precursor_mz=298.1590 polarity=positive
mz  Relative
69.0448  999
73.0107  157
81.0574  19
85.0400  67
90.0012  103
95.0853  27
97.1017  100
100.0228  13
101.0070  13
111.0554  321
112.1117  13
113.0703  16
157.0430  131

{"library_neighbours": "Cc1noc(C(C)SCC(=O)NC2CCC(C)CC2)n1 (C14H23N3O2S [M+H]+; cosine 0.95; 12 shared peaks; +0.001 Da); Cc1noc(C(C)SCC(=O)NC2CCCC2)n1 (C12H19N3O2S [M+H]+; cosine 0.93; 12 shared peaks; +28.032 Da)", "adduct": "[M+H]+", "candidate_formulas": "C22H19N (-0.1 ppm), C14H23N3O2S (+2.1 ppm), C11H22ClF2N5 (-4.9 ppm), C15H24NO3P (+7.9 ppm), C14H20FN3O3 (+9.6 ppm); 20 CHNOPSFCl formulas within 10 ppm", "formula": "C14H23N3O2S", "fragments": "111.0554 C5H7N2O+, 73.0107 C3H5S+, 69.0448 C3H5N2+", "groups": "amide; thioether", "smiles": "Cc1noc(C(C)SCC(=O)NC2CCCCC2C)n1", "instrument": "Bruker timsTOF Pro 2", "collision_energy": "60 eV", "ccs": "172.1"}
